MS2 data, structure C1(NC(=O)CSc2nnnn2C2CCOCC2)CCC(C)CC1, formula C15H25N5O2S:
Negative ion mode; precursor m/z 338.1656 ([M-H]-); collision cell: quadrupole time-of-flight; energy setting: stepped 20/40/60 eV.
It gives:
peak_mz: 338.166 199.066 185.050 184.080 125.072 67.031
intensity: 0.21 0.09 1.00 0.16 0.30 0.02
ion: [C15H24N5O2S-] [C7H11N4OS-] [C6H9N4OS-] [C9H14NOS-] - -
